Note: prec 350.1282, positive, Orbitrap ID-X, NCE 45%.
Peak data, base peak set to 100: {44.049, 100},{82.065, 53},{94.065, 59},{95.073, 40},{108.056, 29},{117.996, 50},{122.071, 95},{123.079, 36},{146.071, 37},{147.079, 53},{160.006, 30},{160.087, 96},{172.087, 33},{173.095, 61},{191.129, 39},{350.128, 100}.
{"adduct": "[M+H]+", "neutral_mass": "349.1209", "precursor_ion": "C15H20N5O3S+", "formula": "C15H19N5O3S", "rdbe": "9", "smiles": "Cc1noc(C)c1S(=O)(=O)N1CC2CN(c3cnccn3)CC2C1"}
